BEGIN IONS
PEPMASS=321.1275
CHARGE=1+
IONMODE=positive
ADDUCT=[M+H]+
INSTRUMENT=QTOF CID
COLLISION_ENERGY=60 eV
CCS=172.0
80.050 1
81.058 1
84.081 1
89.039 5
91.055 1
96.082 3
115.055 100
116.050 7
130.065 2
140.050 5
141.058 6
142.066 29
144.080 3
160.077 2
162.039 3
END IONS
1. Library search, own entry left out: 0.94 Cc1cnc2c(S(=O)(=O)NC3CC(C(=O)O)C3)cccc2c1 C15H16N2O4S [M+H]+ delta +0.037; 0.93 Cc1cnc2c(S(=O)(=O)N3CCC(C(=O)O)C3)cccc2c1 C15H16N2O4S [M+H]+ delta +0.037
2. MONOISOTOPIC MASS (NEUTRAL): 320.1195
3. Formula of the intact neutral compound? C16H20N2O3S
4. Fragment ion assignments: 144.080 C10H10N+, 142.066 C10H8N+, 140.050 C10H6N+
5. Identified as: [(3S,4S)-4-methyl-1-[(3-methylquinolin-8-yl)sulfonyl]pyrrolidin-3-yl]methanol
6. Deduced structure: Cc1cnc2c(S(=O)(=O)N3CC(C)C(CO)C3)cccc2c1
